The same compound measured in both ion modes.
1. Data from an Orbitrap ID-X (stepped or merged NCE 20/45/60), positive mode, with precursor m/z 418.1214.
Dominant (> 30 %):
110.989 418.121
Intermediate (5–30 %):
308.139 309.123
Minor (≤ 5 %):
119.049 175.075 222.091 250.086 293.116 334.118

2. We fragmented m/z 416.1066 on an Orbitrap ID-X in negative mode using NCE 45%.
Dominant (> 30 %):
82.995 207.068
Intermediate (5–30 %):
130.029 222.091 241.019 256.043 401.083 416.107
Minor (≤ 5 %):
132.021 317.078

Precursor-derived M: 417.1141 from 418.1214 as [M+H]+; 417.1139 from 416.1066 as [M-H]-.
Deduce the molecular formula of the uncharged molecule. C23H19N3O3S. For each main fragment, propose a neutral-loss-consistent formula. from the [M+H]+ precursor, 308.139 C18H18N3O2+, 110.989 C5H3OS+. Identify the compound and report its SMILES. c1ccc(C(=O)Nc2c(-c3ccc(OC)cc3)c(=O)c(C)nn2-c2ccccc2)s1.
